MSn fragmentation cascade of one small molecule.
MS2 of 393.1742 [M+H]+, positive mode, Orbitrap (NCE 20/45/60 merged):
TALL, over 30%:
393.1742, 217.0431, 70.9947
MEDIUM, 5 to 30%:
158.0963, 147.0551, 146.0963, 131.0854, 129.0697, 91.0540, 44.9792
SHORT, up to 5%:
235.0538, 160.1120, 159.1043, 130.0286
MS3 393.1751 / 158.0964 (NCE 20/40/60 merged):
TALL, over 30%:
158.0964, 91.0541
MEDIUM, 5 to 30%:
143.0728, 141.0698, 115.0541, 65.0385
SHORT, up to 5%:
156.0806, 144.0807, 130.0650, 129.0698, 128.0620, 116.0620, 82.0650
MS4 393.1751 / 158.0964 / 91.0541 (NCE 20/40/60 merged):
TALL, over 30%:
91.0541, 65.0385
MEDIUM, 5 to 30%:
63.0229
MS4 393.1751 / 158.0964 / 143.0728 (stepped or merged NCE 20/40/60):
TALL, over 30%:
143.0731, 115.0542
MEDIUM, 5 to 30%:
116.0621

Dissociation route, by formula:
C22H25N4OS+, minus C11H13N3OS gives C11H12N+, minus C4H5N gives C7H7+
C22H25N4OS+, minus C11H13N3OS gives C11H12N+, minus CH3 gives C10H9N+
Formula	C22H24N4OS
Smiles	NCC1CN(Cc2csc(-c3ccc(C(N)=O)cc3)n2)CC1c1ccccc1
